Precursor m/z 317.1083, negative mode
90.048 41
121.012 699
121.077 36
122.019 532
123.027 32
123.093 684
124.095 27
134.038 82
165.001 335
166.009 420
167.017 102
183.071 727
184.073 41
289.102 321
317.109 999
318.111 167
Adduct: [M-H]-
Formula: C15H18N4O2S
Smiles: c1(CSc2nnnn2C2CCCCC2)ccc(C(=O)O)cc1
Instrument: Bruker timsTOF Pro 2
Collision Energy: stepped 20/40/60 eV
Ccs: 174.1
